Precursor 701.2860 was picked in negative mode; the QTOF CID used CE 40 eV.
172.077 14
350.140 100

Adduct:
[2M-H]-
Formula:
C21H21NO4
Interpreted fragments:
350.140 C21H20NO4-; 172.077 C11H10NO-
Note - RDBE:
12
Identify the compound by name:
3-({1H,1aH,6H,6aH-cyclopropa[a]inden-1-yl}formamido)-3-(3-methoxyphenyl)propanoic acid
Structure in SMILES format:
COc1cccc(C(CC(=O)O)NC(=O)C2C3Cc4ccccc4C32)c1
